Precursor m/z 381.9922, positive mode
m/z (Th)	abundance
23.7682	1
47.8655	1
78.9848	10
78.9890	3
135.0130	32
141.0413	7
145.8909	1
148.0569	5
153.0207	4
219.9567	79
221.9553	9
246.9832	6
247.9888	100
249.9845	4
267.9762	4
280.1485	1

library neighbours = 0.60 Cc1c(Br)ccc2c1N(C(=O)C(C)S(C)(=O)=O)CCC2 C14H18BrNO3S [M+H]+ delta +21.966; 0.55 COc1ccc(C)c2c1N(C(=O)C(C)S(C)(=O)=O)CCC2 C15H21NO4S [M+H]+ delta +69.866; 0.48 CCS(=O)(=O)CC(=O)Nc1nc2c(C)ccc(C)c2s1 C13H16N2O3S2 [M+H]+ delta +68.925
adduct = [M+H]+
formula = C13H14BrF2NO3S
precursor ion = C13H15BrF2NO3S+
fragments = 247.9888 C9H9BrF2N+, 219.9567 C7H5BrF2N+, 135.0130 C4H7O3S+
smiles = N1(C(=O)C(C)S(C)(=O)=O)CCCc2c(Br)c(F)cc(F)c21
name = 1-(5-bromo-6,8-difluoro-1,2,3,4-tetrahydroquinolin-1-yl)-2-methanesulfonylpropan-1-one
instrument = Bruker timsTOF Pro 2
collision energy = 40 eV
ccs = 167.3
